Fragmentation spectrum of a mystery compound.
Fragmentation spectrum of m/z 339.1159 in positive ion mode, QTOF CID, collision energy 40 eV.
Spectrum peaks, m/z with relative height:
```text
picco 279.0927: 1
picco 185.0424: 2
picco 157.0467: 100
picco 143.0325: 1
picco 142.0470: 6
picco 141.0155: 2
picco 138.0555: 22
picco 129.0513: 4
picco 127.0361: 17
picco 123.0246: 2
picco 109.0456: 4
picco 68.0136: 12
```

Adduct [M+H]+ -> M = 339.1159 - 1.0073 = 338.1086 Da
82 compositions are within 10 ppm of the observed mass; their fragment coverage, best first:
C9H16F2N8O2S +0.4 ppm, 100%
C13H17F3N2O5 -1.0 ppm, 100%
C16H16F2N2O4 +2.4 ppm, 100%
Both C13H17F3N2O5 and C16H16F2N2O4 rationalize the MS/MS pattern to the same extent, and the correct formula is C16H16F2N2O4 (+2.4 ppm, RDBE 9).
Subformula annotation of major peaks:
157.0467 C8H7F2O+, loss of C8H10N2O3
142.0470 C7H6F2N+, loss of C9H11NO4
138.0555 C7H8NO2+, loss of C9H9F2NO2
127.0361 C7H5F2+, loss of C9H12N2O4
68.0136 C3H2NO+, loss of C13H15F2NO3
Portions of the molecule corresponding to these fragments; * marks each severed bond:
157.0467 *C(=O)C(*)c1ccc(F)cc1F
142.0470 *NC(*)c1ccc(F)cc1F
138.0555 *C(=O)c1cc(C(C)C)no1
127.0361 *C(*)c1ccc(F)cc1F
The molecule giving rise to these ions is N(C(=O)c1cc(C(C)C)no1)C(C(=O)OC)c1ccc(F)cc1F (C16H16F2N2O4).
